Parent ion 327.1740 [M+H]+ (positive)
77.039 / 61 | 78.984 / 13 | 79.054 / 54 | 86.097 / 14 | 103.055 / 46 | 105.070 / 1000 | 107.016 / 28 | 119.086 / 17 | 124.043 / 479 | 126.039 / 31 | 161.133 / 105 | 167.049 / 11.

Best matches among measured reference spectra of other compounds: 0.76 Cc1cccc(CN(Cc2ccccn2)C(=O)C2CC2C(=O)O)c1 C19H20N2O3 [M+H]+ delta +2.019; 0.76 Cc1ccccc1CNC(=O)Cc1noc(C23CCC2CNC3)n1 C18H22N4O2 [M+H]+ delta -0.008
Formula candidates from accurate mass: C16H23F5O (-0.6 ppm), C16H26N2O3S (+0.9 ppm), C11H21F3N6O2 (-3.3 ppm), C12H28ClN4O2P (+8.8 ppm); 37 CHNOPSFCl formulas within 10 ppm
Which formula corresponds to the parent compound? C16H26N2O3S
What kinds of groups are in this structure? sulfone, urea, benzene ring
Inferred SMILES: Cc1ccccc1C(CC(C)C)NC(=O)NCCS(C)(=O)=O
MS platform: Bruker timsTOF Pro 2
CE: 20/40/60 eV combined
Collision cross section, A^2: 175.4
